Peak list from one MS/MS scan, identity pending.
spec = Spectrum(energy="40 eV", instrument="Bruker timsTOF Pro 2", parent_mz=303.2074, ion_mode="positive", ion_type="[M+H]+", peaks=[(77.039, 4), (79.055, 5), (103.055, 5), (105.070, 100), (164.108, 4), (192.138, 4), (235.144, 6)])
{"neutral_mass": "302.1994", "precursor_ion": "C18H27N2O2+", "fragments": "235.144 C13H19N2O2+; 192.138 C12H18NO+; 164.108 C10H14NO+; 105.070 C8H9+; 103.055 C8H7+; 79.055 C6H7+; 77.039 C6H5+", "diagnostic_ions": "77.039 = phenyl", "formula": "C18H26N2O2", "rdbe": "7", "groups": "urea, benzene ring", "smiles": "CC(NC(=O)N(CCc1ccccc1)C1CCOC1)C1CC1"}
